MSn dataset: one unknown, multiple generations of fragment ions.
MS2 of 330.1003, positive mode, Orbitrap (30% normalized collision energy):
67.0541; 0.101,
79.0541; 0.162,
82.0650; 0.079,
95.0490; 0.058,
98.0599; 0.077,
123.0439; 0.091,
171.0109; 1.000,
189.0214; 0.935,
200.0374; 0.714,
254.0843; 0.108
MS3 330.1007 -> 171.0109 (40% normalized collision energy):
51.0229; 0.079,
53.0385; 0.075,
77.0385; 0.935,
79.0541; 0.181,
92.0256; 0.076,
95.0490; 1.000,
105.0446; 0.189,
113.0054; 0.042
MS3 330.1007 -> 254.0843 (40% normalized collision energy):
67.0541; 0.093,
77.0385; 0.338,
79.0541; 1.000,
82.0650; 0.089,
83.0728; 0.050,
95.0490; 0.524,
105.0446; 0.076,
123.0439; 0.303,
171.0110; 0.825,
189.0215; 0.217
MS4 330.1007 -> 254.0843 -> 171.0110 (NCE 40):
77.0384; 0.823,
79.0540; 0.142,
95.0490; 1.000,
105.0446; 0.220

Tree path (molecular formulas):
C14H20NO6S+ -(C7H13NO3)-> C7H7O3S+
C14H20NO6S+ -(C2H4O3)-> C12H16NO3S+ -(C5H9N)-> C7H7O3S+
Adduct: [M+H]+
Formula: C14H19NO6S
Smiles: COc1ccccc1S(=O)(=O)N1CCC(OCC(=O)O)CC1
